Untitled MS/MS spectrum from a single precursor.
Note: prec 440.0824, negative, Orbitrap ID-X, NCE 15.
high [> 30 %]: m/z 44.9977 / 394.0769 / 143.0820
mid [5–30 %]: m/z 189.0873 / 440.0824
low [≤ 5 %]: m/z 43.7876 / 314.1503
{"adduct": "[M+HCOO]-", "neutral_losses": "CH2O2 (formic acid from the adduct) to 394.0769", "formula": "C17H22BrN3O3", "groups": "amide, alcohol, urea, benzene ring, pyrrolidine, aryl bromide", "smiles": "NC(=O)CC1CN(C(=O)NCC2(c3cccc(Br)c3)CC2)CC1O"}
